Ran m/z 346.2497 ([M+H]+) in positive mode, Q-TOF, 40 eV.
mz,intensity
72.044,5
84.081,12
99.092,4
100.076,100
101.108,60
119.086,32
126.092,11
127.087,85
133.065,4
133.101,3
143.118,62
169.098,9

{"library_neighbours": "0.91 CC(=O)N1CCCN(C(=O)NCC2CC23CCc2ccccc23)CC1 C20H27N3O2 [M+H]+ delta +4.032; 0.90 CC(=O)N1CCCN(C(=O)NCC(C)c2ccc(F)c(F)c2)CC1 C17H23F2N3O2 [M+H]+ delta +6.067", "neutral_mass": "345.2416", "candidate_formulas": "C17H32FN3O3 (-1.0 ppm), C20H31N3O2 (+2.3 ppm), C18H36NO3P (-2.5 ppm), C17H32F5N (-8.9 ppm), C25H31N (-9.3 ppm); 14 CHNOPSFCl formulas within 10 ppm", "formula": "C20H31N3O2", "fragments": "169.098 C8H13N2O2+, 143.118 C7H15N2O+, 127.087 C6H11N2O+, 126.092 C7H12NO+, 101.108 C5H13N2+, 100.076 C5H10NO+, 84.081 C5H10N+, 72.044 C3H6NO+", "name": "4-acetyl-N-[2-(2,4-dimethylphenyl)-2-methylpropyl]-1,4-diazepane-1-carboxamide", "smiles": "CC(=O)N1CCCN(C(=O)NCC(C)(C)c2ccc(C)cc2C)CC1"}
